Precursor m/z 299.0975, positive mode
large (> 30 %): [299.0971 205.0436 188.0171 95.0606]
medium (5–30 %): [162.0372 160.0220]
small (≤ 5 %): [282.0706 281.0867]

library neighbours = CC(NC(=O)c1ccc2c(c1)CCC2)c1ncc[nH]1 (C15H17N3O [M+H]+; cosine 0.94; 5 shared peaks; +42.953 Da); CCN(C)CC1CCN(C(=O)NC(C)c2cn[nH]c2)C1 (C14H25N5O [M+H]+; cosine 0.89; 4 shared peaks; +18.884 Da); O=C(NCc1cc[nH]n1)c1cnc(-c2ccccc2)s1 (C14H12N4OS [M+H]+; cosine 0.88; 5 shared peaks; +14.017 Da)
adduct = [M+H]+
neutral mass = 298.0888
formula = C15H14N4OS
smiles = Cc1cc(CNC(=O)c2cnc(-c3ccccc3)s2)[nH]n1
name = N-[(3-methyl-1H-pyrazol-5-yl)methyl]-2-phenyl-1,3-thiazole-5-carboxamide
instrument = Bruker timsTOF Pro 2
collision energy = 20 eV
